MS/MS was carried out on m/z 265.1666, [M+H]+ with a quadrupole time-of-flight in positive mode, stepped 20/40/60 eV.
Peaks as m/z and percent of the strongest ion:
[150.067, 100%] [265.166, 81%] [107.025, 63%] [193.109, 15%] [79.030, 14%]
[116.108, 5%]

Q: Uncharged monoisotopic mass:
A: 264.1586
Q: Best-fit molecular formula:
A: C13H20N4O2
Q: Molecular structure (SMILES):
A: CC1(C)COCCN1CCNC(=O)c1cncnc1
Q: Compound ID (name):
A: N-[2-(3,3-dimethylmorpholin-4-yl)ethyl]pyrimidine-5-carboxamide
